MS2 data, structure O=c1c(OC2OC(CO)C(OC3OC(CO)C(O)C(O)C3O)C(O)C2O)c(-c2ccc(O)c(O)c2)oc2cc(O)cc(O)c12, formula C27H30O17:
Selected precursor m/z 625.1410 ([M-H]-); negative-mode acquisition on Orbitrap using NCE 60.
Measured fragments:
strong (>30%): 255.0289 [C14H7O5-] 271.0236 [C14H7O6-] 300.0260 [C15H8O7-]
medium (5-30%): 151.0038 [C7H3O4-] 243.0290
weak (<5%): 107.0139 [C6H3O2-] 121.0296 178.9985 226.0267 227.0346 254.0210 [C14H6O5-] 272.0313 [C14H8O6-] 299.0187 [C15H7O7-]
